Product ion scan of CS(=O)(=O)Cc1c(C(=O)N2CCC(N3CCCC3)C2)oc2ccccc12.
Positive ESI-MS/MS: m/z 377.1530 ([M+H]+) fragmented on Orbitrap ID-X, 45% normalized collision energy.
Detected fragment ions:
> 30 % | 228.1023 [C14H14NO2+] 159.0441 [C10H7O2+]
5–30 % | 297.1604 [C18H21N2O2+] 226.0866 [C14H12NO2+] 139.1231 [C8H15N2+] 137.1075 [C8H13N2+] 110.0965 [C7H12N+] 70.0651 [C4H8N+]
